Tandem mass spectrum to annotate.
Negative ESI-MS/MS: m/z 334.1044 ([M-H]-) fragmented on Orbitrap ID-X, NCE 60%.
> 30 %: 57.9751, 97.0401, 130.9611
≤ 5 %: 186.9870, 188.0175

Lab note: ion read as [M-H]-, so M = 334.1044 + 1.0073 = 335.1117 Da.
The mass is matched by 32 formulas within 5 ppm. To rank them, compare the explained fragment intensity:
C13H19F2N3O3S +0.5 ppm, 100%
C16H21N3OS2 -2.8 ppm, 100%
C10H20F3N3O4S -2.9 ppm, 98%
Equal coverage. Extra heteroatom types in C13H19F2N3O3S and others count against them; C16H21N3OS2 stands (-2.8 ppm, RDBE 8).
Diagnostic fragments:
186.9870 C5H5N3OS2-, loss of C11H15
130.9611 C2HN3S2-, loss of C14H19O
These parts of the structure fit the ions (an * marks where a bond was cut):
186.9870 *Sc1nnc(NC(=O)CC)s1
130.9611 *Nc1nnc(S*)s1
Identity: N-{5-[(4-tert-butylbenzyl)sulfanyl]-1,3,4-thiadiazol-2-yl}propanamide, C16H21N3OS2, structure CCC(=O)Nc1nnc(SCc2ccc(C(C)(C)C)cc2)s1.
